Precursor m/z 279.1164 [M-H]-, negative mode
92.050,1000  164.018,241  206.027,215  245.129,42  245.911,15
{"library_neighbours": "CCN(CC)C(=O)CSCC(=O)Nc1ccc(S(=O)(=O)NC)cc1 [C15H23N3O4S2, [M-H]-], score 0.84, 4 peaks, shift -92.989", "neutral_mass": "280.1245", "candidate_formulas": "C14H20N2O2S (-3.1 ppm), C10H16N8S (+6.5 ppm), C9H17F5N2O2 (+9.5 ppm); 26 CHNOPSFCl formulas within 10 ppm", "formula": "C14H20N2O2S", "fragments": "206.027 C10H8NO2S-, 164.018 C8H6NOS-, 92.050 C6H6N-", "smiles": "c1ccccc1NC(=O)CSCC(=O)N(CC)CC", "instrument": "Bruker timsTOF Pro 2", "collision_energy": "20 eV", "ccs": "165.7"}
